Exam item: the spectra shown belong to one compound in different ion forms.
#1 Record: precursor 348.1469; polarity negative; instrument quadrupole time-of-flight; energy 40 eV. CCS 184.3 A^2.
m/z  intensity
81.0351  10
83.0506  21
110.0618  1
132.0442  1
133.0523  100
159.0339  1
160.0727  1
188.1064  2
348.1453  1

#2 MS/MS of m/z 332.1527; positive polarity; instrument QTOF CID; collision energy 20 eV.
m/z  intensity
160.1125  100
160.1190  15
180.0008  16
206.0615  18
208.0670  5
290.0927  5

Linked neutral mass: 349.1542 from 348.1469 as [M-H]-; 349.1560 from 332.1527 as [M+H-H2O]+
FORMULA	C19H19N5O2
FRAGMENTS	from the [M-H]- precursor, 133.0523 C6H5N4-; 83.0506 C5H7O-; 81.0351 C5H5O-
SMILES	O=C(Nc1ccnc2ccnn12)C(c1ccccc1)N1CCCCC1=O
